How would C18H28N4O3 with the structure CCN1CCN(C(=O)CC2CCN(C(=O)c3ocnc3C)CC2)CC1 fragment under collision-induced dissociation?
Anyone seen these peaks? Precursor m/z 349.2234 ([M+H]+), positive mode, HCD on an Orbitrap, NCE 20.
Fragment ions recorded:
tall: 349.223 | medium: 115.123 266.187 | short: 235.108 306.182
